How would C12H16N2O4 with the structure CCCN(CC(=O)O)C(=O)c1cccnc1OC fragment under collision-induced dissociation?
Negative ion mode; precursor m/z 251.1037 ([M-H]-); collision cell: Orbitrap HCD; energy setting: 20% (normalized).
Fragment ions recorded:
94.0293 26 C5H4NO-
108.0449 3 C6H6NO-
132.0324 38 C7H4N2O-
133.0402 3 C7H5N2O-
175.0871 100 C10H11N2O-
205.0976 18 C11H13N2O2-
207.1132 29 C11H15N2O2-
251.1031 38 C12H15N2O4-
